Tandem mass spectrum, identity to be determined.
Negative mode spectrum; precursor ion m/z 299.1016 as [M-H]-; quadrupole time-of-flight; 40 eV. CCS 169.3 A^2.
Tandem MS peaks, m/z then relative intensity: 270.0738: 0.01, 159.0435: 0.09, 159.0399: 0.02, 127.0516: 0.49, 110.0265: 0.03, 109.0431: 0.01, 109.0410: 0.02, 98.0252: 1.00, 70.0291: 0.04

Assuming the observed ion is [M-H]-, M is 299.1016 + 1.0073 = 300.1089 Da.
For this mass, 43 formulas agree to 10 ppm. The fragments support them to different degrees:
C14H15F3N2O2 +1.0 ppm, 100%
C9H13FN8O3 -2.0 ppm, 100%
C11H16F4N2O3 -2.8 ppm, 100%
Candidates C14H15F3N2O2 and C9H13FN8O3 explain the spectrum equally; C14H15F3N2O2 is correct (+1.0 ppm, RDBE 7).
Working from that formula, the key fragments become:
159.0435 C8H6F3-, loss of C6H8N2O2
127.0516 C5H7N2O2-, loss of C9H7F3
98.0252 C4H4NO2-, loss of C10H10F3N
70.0291 C3H4NO-, loss of C11H10F3NO
Structural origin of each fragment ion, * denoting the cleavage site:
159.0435 *c1ccc(C(F)(F)F)cc1C
127.0516 *NC(=O)C1CNC(=O)C1
70.0291 *CNC(=O)C*
We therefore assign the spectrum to Cc1cc(C(F)(F)F)ccc1CNC(=O)C1CNC(=O)C1, a compound of formula C14H15F3N2O2.
Note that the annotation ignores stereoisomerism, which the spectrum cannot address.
